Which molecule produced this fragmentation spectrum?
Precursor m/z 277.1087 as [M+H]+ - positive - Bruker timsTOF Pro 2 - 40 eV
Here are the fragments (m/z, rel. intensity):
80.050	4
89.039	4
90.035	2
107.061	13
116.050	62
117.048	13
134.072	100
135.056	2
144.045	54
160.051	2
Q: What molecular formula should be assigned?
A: C16H12N4O
Q: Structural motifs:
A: amide; benzene ring; indole; pyrazole
Q: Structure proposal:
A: [nH]1cc2ccc(NC(=O)c3cccc4cc[nH]c34)cc2n1
